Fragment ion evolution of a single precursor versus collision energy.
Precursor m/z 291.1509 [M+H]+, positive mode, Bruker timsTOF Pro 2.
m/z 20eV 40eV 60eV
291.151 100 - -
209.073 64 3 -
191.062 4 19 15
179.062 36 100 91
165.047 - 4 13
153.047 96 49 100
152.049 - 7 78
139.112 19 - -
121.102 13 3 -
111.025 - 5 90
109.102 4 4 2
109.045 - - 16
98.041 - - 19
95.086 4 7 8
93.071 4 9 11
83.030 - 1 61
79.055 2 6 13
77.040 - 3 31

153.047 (C7H6FN2O+) becomes the base peak at high energy, while 291.151 (C16H20FN2O2+) holds that role at low energy.
- Proposed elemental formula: C16H19FN2O2
- Tentative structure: Fc1ccc2oc(NC3CCOC4(CCCC4)C3)nc2c1
